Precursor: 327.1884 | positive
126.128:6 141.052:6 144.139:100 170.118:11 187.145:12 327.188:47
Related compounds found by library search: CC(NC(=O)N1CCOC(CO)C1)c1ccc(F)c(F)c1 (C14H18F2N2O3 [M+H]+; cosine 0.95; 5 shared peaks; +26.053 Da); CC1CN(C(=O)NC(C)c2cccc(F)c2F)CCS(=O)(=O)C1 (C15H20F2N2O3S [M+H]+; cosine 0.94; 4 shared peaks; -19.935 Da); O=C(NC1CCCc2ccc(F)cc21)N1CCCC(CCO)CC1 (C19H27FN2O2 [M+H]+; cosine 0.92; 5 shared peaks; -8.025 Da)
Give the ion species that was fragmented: [M+H]+
Calc. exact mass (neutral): 326.1806
Molecular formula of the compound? C17H24F2N2O2
Fragment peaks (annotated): 187.145 C9H19N2O2+; 170.118 C9H16NO2+; 144.139 C8H18NO+
Neutral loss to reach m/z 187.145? C8H6F2
Which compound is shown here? N-[(1R)-1-(2,4-difluorophenyl)ethyl]-4-ethyl-4-(hydroxymethyl)piperidine-1-carboxamide
Structure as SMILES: CCC1(CO)CCN(C(=O)NC(C)c2ccc(F)cc2F)CC1
Instrument: Bruker timsTOF Pro 2
CE: 20 eV
CCS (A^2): 177.8
